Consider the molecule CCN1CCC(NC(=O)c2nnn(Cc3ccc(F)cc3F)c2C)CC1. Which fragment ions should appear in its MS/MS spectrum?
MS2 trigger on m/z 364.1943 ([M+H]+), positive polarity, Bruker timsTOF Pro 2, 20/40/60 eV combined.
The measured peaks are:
(84.0813,8) <C5H10N+>,(110.0968,7) <C7H12N+>,(112.1125,55) <C7H14N+>,(127.0357,27) <C7H5F2+>,(155.1181,3) <C8H15N2O+>,(364.1950,100) <C18H24F2N5O+>
